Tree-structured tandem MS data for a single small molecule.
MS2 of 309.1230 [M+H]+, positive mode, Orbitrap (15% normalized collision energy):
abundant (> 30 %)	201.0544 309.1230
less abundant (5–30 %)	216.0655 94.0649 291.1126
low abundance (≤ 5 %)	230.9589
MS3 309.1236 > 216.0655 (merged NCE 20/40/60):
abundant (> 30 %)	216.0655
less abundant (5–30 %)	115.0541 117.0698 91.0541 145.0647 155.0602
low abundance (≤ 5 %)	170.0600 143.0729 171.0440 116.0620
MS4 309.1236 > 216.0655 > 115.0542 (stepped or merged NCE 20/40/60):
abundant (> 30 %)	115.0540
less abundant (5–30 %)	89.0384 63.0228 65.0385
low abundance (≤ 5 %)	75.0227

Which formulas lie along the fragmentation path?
C18H17N2O3+ -(C6H7N)-> C12H10NO3+ -(C3H3NO3)-> C9H7+
- Neutral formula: C18H16N2O3
- Can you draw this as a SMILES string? O=C(O)c1cccc(-c2ccc(CNCc3cccnc3)o2)c1
- Identify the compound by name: 3-(5-{[(3-pyridylmethyl)amino]methyl}-2-furyl)benzoic acid
